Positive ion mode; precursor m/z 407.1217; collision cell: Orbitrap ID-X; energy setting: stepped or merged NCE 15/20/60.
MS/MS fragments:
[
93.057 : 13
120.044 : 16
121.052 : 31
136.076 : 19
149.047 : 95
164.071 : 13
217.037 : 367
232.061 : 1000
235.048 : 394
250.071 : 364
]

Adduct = [M+H]+
Formula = C20H17F3N2O4
Fragments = 232.061 C12H10NO4+; 217.037 C11H7NO4+
